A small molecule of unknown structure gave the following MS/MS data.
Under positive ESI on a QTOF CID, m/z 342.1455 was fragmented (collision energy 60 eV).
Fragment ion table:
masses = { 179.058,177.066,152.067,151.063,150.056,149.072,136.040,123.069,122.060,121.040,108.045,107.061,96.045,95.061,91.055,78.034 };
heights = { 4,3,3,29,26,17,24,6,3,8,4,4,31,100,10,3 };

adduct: [M+H]+
precursor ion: C18H20N3O4+
fragments: 151.063 C8H9NO2+, 96.045 C5H6NO+, 95.061 C5H7N2+
formula: C18H19N3O4
smiles: COc1ccc(N2CC(C(=O)Nc3ccncc3)CC2=O)c(OC)c1
